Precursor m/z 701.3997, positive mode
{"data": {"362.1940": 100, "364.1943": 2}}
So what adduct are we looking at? [2M+Na]+. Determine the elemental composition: C19H25N5O. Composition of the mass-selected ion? C38H50N10NaO2+. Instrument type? Bruker timsTOF Pro 2. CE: 20 eV. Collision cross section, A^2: 261.1.
